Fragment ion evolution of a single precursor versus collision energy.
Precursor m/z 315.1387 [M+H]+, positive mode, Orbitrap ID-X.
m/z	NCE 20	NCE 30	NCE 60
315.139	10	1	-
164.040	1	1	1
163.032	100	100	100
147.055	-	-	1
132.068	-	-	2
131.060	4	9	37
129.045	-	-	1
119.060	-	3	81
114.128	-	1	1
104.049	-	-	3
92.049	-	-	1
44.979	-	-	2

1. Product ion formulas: 163.032 C8H7N2S+; 131.060 C8H7N2+; 119.060 C7H7N2+
2. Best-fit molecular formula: C15H18N6S
3. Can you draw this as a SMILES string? c1ccc2[nH]c(CSc3nnnn3C3CCCCC3)nc2c1
